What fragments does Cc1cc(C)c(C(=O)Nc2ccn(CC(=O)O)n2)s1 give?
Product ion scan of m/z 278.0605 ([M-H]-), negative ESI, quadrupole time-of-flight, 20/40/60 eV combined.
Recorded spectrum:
111.0273:32[C6H7S-] 154.0332:100[C7H8NOS-] 234.0713:28[C11H12N3OS-] 278.0604:13[C12H12N3O3S-]
Ion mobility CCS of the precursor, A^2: 174.2
